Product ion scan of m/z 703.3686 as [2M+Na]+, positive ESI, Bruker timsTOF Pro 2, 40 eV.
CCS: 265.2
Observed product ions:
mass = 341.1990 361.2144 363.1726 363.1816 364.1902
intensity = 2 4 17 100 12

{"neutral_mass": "340.1899", "formula": "C19H24N4O2"}
